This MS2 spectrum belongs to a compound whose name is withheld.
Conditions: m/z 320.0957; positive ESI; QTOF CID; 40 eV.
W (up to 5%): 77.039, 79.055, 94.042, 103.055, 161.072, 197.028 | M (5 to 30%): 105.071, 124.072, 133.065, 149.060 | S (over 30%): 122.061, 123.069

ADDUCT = [M+H]+
FRAGMENTS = 197.028 C9H9O3S+, 133.065 C9H9O+, 123.069 C7H9NO+, 122.061 C7H8NO+, 105.071 C8H9+, 103.055 C8H7+, 79.055 C6H7+
DIAGNOSTIC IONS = 77.039 = phenyl
FORMULA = C16H17NO4S
RDBE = 9
SMILES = c1cc(S(=O)(=O)N(C)c2cccc(O)c2)cc2c1OC(C)C2
